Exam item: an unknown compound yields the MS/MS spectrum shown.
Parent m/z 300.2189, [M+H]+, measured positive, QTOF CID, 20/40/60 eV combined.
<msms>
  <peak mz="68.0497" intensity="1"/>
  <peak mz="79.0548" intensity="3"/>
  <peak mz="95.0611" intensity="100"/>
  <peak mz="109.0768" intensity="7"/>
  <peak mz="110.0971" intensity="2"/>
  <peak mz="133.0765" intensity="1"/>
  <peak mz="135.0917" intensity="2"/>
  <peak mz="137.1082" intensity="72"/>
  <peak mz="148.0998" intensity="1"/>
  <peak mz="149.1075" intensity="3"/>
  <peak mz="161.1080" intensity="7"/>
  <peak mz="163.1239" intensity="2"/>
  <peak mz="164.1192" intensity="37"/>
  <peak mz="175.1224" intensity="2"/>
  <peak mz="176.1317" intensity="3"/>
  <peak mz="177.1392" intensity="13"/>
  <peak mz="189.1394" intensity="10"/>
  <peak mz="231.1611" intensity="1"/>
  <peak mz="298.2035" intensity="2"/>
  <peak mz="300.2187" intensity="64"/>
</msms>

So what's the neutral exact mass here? 299.2110
Any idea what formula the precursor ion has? C17H26N5+
For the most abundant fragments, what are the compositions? 189.1394 C12H17N2+; 177.1392 C11H17N2+; 176.1317 C11H16N2+; 164.1192 C9H14N3+; 161.1080 C10H13N2+; 137.1082 C8H13N2+; 109.0768 C6H9N2+; 95.0611 C5H7N2+
Fragment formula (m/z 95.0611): C5H7N2+
Which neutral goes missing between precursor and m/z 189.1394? C5H9N3
Provide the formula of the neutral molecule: C17H25N5
Sum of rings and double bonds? 8
Enter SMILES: Cn1nccc1CN1CCCC1c1nc2c(n1C)CCCC2
Chemical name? 1-methyl-2-{1-[(1-methyl-1H-pyrazol-5-yl)methyl]pyrrolidin-2-yl}-4,5,6,7-tetrahydro-1H-1,3-benzodiazole
